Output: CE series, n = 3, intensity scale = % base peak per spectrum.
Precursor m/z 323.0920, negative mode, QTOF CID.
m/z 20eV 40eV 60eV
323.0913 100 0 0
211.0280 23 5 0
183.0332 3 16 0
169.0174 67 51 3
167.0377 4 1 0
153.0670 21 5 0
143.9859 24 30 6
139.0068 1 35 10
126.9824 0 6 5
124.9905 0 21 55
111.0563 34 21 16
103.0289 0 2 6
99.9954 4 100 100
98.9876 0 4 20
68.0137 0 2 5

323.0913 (C14H16ClN4O3-) rules the low-energy spectrum, and 99.9954 (C4H3ClN-) rules the high-energy one.
Adduct	[M-H]-
Fragments	211.0280 C9H8ClN2O2-; 183.0332 C8H8ClN2O-; 169.0174 C7H6ClN2O-; 153.0670 C7H9N2O2-; 139.0068 C6H4ClN2-; 124.9905 C5H2ClN2-; 111.0563 C5H7N2O-; 99.9954 C4H3ClN-
Formula	C14H17ClN4O3
Smiles	O=C(c1cc(Cl)c[nH]1)N1CCOC(c2nnc(C(C)C)o2)C1
